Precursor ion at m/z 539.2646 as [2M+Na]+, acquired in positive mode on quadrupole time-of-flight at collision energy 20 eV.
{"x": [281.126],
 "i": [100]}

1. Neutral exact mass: 258.1368
2. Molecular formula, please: C15H18N2O2
3. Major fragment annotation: 281.126 C15H18N2NaO2+
